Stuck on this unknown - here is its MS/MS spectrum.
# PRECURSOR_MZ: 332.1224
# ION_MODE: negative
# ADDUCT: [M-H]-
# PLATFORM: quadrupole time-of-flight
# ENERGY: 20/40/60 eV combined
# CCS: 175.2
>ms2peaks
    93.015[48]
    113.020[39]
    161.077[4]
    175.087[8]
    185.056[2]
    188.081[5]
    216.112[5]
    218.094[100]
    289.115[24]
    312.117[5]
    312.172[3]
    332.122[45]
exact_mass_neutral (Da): 333.1289
What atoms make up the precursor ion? C17H16F2N3O2-
Product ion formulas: 289.115 C16H15F2N2O-, 218.094 C11H12N3O2-, 175.087 C10H11N2O-, 113.020 C6H3F2-, 93.015 C6H2F-
m/z 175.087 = C10H11N2O-
What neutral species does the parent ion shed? CHNO (isocyanic acid) to 289.115
Formula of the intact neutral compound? C17H17F2N3O2
RDBE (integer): 10
Which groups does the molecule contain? amide, aniline nitrogen, benzene ring, aryl fluoride
Output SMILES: CN(CC(N)=O)C(=O)c1cccc(NCc2cc(F)ccc2F)c1
